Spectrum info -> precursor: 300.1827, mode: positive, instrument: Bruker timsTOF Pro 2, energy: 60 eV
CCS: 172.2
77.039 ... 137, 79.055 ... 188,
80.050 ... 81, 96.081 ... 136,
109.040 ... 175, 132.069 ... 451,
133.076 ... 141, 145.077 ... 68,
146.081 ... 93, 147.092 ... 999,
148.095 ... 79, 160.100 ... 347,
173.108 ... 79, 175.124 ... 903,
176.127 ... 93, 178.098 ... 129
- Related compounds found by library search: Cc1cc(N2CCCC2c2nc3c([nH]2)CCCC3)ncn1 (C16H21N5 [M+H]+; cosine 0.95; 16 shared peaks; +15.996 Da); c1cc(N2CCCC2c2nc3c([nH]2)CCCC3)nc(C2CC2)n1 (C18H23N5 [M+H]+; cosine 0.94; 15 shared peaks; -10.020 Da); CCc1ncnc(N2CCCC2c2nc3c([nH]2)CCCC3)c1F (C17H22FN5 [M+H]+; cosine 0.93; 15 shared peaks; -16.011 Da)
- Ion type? [M+H]+
- Neutral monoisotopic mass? 299.1746
- Which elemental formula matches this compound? C16H21N5O
- Assign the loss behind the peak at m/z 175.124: C5H7N3O
- Can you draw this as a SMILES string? C1CC(c2nc3c([nH]2)CCCC3)N(c2nccc(OC)n2)C1
- Name: 2-[1-(4-methoxypyrimidin-2-yl)pyrrolidin-2-yl]-4,5,6,7-tetrahydro-1H-1,3-benzodiazole
